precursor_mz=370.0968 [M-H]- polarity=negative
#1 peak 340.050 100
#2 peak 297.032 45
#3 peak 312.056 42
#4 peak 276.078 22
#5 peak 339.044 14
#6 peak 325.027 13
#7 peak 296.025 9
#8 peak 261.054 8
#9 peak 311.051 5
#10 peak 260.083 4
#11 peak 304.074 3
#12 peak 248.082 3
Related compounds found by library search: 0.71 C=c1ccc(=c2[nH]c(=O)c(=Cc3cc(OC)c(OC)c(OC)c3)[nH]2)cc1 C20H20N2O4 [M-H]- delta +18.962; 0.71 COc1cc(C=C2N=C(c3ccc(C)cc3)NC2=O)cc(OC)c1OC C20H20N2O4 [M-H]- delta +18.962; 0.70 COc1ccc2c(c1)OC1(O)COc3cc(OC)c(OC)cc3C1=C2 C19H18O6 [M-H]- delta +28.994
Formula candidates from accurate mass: C19H18ClN3O3 (+1.1 ppm), C15H24Cl2FNO4 (-6.9 ppm), C15H14ClN9O (+8.3 ppm), C13H25NO7S2 (-8.5 ppm), C9H21F4N5O2S2 (-8.6 ppm); 116 CHNOPSFCl formulas within 10 ppm
Which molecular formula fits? C19H18ClN3O3
Report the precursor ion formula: C19H17ClN3O3-
Identify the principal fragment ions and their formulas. 340.050 C17H11ClN3O3-, 339.044 C17H10ClN3O3-, 312.056 C16H11ClN3O2-
Structure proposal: c1(-c2ccccc2Cl)nn(C)cc1C(=O)Nc1ccc(OC)c(OC)c1
Instrument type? Bruker timsTOF Pro 2
CE: 40 eV
CCS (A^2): 194.4
